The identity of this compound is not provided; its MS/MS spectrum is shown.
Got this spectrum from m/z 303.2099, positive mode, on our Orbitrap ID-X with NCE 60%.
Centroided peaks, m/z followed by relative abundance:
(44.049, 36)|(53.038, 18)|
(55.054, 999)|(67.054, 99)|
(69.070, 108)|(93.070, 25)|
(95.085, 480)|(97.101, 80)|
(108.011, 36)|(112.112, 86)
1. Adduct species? [M+H]+
2. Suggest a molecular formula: C15H30N2O2S
3. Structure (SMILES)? CC(NCC1CCCCC1NS(C)(=O)=O)C1CCCC1
